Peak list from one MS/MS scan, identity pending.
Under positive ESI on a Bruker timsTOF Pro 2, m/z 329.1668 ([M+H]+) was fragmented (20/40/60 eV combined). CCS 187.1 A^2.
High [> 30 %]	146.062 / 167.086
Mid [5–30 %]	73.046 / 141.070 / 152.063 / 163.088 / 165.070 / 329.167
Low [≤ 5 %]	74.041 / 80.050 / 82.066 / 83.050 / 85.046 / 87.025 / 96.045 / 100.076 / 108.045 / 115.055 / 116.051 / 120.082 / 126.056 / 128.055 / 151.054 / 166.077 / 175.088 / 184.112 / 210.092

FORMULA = C19H21FN2O2
GROUPS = alcohol; urea; benzene ring; pyrrolidine
SMILES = c1cccc2ccc(C3CC3NC(=O)N3CCC(F)(CO)C3)cc12
